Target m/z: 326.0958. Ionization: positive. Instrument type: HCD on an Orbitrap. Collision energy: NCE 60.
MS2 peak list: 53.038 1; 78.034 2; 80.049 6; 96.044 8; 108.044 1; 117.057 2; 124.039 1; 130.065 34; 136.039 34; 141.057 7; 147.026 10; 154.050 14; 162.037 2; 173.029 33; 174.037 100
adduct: [M+H]+
neutral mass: 325.0885
precursor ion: C17H16N3O2S+
fragments: 174.037 C10H8NS+, 173.029 C10H7NS+, 136.039 C7H6NO2+, 96.044 C5H6NO+, 80.049 C5H6N+
formula: C17H15N3O2S
rdbe: 12
groups: amide; methoxy; pyridine; thiophene
smiles: COc1ncccc1C(=O)NCc1cccnc1-c1ccsc1
